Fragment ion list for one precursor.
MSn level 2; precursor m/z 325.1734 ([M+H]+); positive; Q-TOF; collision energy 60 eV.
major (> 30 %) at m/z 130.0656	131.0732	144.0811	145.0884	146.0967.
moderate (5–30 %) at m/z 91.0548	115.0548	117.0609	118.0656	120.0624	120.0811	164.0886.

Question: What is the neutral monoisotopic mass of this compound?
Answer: 324.1649
Question: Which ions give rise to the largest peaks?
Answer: 146.0967 C10H12N+, 145.0884 C10H11N+, 144.0811 C10H10N+, 131.0732 C9H9N+, 130.0656 C9H8N+
Question: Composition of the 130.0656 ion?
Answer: C9H8N+
Question: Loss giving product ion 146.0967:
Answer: C7H11F2NO2
Question: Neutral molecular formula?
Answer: C17H22F2N2O2
Question: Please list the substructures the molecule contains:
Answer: amide, aniline nitrogen, benzene ring
Question: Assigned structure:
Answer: c1(C2(C(=O)N3CCOCC(F)(F)C3)CC2)ccc(N(C)C)cc1
